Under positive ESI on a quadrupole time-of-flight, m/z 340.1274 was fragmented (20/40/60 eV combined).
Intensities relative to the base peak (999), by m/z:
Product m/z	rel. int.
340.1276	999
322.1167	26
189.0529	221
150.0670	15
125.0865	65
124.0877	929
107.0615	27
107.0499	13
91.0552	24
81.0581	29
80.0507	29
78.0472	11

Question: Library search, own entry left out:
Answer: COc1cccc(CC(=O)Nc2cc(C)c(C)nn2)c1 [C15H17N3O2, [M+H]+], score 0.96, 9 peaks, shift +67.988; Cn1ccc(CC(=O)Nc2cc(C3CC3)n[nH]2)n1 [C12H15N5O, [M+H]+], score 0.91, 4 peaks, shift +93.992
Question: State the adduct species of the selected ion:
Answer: [M+H]+
Question: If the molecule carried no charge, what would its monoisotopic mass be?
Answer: 339.1195
Question: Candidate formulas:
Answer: C11H14FN9O3 (-0.7 ppm), C13H26ClN3OS2 (-1.4 ppm), C16H16F3N3O2 (+2.0 ppm); 64 CHNOPSFCl formulas within 10 ppm
Question: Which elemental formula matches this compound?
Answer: C16H16F3N3O2
Question: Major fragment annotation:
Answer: 189.0529 C9H8F3O+
Question: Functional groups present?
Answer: amide, benzene ring, trifluoromethyl
Question: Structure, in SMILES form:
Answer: Cc1cc(NC(=O)Cc2cccc(OCC(F)(F)F)c2)nnc1C
